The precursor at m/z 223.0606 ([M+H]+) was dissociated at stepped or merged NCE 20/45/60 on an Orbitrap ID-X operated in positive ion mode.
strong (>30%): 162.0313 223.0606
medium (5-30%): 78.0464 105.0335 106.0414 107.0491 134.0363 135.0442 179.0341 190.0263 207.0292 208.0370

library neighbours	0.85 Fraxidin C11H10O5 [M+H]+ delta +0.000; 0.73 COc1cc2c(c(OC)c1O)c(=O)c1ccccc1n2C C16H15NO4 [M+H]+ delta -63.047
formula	C11H10O5
neutral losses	CH3 (a methyl radical) to 208.0370
class	Coumarins and derivatives / Hydroxycoumarins
np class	Shikimates and Phenylpropanoids > Coumarins
groups	phenol; methoxy; benzene ring
smiles	COc1cc2ccc(=O)oc2c(OC)c1O
name	Isofraxidin
reported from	Eleutherococcus senticosus, Artemisia minor, Artemisia annua, Toona ciliata and others
